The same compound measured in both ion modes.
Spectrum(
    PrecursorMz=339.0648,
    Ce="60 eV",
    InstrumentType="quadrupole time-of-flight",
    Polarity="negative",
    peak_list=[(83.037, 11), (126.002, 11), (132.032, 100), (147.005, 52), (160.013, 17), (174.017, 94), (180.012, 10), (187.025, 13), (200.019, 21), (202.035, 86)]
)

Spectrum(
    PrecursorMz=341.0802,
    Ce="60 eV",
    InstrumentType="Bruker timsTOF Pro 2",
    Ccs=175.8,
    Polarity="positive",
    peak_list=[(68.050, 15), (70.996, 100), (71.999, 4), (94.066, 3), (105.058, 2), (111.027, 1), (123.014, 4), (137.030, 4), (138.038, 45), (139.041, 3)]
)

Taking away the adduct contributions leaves 340.0721 from 339.0648 as [M-H]-; 340.0729 from 341.0802 as [M+H]+.
Q: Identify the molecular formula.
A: C13H11F3N6S
Q: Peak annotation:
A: from the [M+H]+ precursor, 138.038 C7H8NS+
Q: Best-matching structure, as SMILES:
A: FC(F)(F)c1cc(NCc2csc(C3CC3)n2)n2ncnc2n1
